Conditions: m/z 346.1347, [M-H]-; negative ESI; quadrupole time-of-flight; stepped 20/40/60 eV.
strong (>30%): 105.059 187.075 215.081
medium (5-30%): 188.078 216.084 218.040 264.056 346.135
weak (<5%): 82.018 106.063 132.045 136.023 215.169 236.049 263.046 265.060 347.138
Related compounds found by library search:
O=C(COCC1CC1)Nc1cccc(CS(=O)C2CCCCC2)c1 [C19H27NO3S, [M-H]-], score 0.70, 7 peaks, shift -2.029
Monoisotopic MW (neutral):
347.1416
Elemental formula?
C16H21N5O2S
Predicted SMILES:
O=C(Cn1cnnn1)Nc1cccc(CS(=O)C2CCCCC2)c1
Give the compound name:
N-{3-[(cyclohexanesulfinyl)methyl]phenyl}-2-(1H-1,2,3,4-tetrazol-1-yl)acetamide
